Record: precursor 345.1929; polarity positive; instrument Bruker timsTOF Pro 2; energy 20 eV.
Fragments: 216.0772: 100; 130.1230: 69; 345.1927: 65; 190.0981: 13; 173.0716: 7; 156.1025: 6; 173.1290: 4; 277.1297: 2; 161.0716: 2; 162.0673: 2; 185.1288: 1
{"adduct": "[M+H]+", "neutral_mass": "344.1848", "precursor_ion": "C18H25N4O3+", "formula": "C18H24N4O3", "groups": "urea, benzene ring, morpholine", "smiles": "CCC1(C)CN(C(=O)NCCc2nnc(-c3ccccc3)o2)CCO1"}
